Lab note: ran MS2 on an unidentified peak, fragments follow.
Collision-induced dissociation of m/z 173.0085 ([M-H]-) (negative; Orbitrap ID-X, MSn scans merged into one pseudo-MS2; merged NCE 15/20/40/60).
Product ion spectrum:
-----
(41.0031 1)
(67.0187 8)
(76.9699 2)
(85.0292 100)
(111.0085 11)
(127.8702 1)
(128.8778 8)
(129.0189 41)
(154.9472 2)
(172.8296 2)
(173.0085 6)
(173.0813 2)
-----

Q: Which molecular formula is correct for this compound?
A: C6H6O6
Q: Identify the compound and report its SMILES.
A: O=C(O)C=C(CC(=O)O)C(=O)O
